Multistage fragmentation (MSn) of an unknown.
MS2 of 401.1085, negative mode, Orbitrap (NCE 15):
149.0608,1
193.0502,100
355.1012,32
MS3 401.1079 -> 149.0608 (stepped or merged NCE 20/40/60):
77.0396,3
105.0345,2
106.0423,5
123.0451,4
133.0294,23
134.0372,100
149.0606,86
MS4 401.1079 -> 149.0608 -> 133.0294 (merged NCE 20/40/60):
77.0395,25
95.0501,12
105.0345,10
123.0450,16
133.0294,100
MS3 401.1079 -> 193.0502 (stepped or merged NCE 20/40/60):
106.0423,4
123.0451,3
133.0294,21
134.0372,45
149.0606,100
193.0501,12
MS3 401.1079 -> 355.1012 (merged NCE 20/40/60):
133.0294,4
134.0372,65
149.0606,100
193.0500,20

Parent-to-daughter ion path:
C17H21O11- -(C8H12O9)-> C9H9O2- -(CH4)-> C8H5O2-
C17H21O11- -(C7H12O7)-> C10H9O4-
C17H21O11- -(CH2O2)-> C16H19O9-
Note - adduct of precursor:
[M+HCOO]-
Give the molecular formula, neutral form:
C16H20O9
Annotation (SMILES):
COc1ccc(C=CC(=O)O)c(OC2OC(CO)C(O)C(O)C2O)c1
